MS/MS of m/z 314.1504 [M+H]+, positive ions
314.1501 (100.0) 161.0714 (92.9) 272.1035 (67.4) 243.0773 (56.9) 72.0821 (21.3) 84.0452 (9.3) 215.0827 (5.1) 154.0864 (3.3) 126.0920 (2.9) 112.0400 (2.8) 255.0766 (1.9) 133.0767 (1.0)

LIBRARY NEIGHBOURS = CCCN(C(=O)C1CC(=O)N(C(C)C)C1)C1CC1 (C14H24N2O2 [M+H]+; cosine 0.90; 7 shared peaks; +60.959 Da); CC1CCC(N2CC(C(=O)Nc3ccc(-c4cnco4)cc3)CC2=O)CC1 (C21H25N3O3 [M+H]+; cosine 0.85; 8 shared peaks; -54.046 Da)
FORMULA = C17H19N3O3
FRAGMENTS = 272.1035 C14H14N3O3+; 243.0773 C13H11N2O3+; 161.0714 C9H9N2O+
RDBE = 10
SMILES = CC(C)N1CC(C(=O)Nc2ccc(-c3cnco3)cc2)CC1=O
INSTRUMENT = Bruker timsTOF Pro 2
COLLISION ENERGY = 20 eV
CCS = 184.1
